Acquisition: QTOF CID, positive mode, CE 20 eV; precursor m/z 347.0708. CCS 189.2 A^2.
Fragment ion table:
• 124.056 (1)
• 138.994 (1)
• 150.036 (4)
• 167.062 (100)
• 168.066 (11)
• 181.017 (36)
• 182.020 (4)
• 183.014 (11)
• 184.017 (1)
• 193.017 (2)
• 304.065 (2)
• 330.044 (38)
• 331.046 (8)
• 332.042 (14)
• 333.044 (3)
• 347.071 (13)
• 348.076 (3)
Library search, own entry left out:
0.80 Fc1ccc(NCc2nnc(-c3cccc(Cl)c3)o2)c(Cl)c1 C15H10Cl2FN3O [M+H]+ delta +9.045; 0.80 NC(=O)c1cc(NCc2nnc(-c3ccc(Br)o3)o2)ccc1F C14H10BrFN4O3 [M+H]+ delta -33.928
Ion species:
[M+H]+
How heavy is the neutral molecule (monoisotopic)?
346.0633
From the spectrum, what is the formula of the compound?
C16H12ClFN4O2
Q: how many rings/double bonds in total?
12
Predicted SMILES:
NC(=O)c1ccc(NCc2nnc(-c3cccc(Cl)c3)o2)cc1F
